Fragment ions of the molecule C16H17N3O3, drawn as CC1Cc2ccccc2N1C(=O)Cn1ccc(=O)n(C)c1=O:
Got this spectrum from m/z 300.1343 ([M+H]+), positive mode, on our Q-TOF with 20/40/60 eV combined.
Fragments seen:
**Major [30-100%]** 82.0284 [C4H4NO+]	139.0505 [C6H7N2O2+]	167.0466 [C7H7N2O3+]
**Minor [0-5%]** 300.1327 [C16H18N3O3+]	132.0796 [C9H10N+]	105.0701 [C8H9+]	129.0696
Collision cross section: 170.4
